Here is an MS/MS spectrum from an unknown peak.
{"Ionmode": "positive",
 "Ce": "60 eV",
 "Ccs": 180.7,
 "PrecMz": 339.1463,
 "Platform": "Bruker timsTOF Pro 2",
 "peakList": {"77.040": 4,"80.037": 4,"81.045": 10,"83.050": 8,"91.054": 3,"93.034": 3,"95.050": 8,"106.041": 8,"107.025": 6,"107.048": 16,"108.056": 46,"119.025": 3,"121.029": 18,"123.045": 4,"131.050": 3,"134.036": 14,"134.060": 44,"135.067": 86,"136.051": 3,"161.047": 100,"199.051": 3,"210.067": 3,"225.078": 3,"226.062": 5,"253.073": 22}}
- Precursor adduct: [M+H]+
- What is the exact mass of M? 338.1379
- Precursor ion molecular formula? C18H19N4O3+
- Base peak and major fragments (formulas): 253.073 C13H9N4O2+, 161.047 C7H5N4O+, 135.067 C6H7N4+, 134.060 C8H8NO+, 121.029 C7H5O2+
- Write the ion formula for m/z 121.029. C7H5O2+
- Anyone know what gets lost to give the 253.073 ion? C5H10O
- What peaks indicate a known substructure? 77.040 = phenyl
- Give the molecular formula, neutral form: C18H18N4O3
- Total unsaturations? 12
- Which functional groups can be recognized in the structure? amide; benzene ring; pyridine
- SMILES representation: O=C(Nc1ccc2nncn2c1)c1ccccc1OCC1CCCO1
- State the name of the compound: 2-[(oxolan-2-yl)methoxy]-N-{[1,2,4]triazolo[4,3-a]pyridin-6-yl}benzamide
